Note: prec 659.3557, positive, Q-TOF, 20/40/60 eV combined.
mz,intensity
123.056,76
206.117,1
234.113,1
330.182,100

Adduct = [2M+H]+
Formula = C18H23N3O3
Fragments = 330.182 C18H24N3O3+, 123.056 C6H7N2O+
Smiles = c12cc(OC)c(OC)cc1CCN(C(=O)c1cnn(C)c1C)CC2
